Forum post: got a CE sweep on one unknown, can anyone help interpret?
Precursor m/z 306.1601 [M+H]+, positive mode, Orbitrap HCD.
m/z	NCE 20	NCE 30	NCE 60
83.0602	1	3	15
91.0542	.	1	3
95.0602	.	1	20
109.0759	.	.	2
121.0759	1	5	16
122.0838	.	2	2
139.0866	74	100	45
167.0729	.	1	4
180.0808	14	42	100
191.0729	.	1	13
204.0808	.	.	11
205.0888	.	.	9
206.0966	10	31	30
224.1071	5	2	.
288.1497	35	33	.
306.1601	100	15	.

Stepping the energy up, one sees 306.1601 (C19H20N3O+) lose its lead to 180.0808 (C13H10N+).
- Identify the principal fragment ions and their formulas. 288.1497 C19H18N3+; 206.0966 C15H12N+; 204.0808 C15H10N+; 191.0729 C14H9N+; 180.0808 C13H10N+; 139.0866 C7H11N2O+; 121.0759 C7H9N2+; 95.0602 C5H7N2+
- Molecular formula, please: C19H19N3O
- Inferred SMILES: Cc1ccn(CC(O)Cn2c3ccccc3c3ccccc32)n1
